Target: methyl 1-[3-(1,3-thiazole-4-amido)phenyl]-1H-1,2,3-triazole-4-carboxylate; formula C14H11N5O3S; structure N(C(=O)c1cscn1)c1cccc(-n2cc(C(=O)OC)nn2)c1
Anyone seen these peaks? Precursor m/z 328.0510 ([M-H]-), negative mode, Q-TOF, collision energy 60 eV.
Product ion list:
65.999 155
81.976 110
83.991 669
98.025 193
118.030 111
128.037 115
129.046 284
130.052 148
140.037 109
144.032 181
145.040 999
146.048 384
156.033 664
157.040 397
172.028 444
173.035 267
174.043 217
185.036 163
194.036 174
213.013 127
CCS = 180.9
